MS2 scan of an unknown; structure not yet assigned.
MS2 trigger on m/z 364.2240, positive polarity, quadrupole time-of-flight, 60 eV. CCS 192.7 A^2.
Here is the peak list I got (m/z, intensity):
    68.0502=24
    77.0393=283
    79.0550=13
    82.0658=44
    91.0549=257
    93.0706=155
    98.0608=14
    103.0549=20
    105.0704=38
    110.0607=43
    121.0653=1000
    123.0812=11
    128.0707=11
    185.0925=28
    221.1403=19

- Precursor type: [M+H]+
- Key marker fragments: 91.0549 = benzyl/tropylium; 77.0393 = phenyl
- What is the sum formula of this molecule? C19H29N3O4
- Any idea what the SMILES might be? CNC(=O)CC1CN(C(=O)NCc2ccc(C)cc2OC(C)C)CC1O
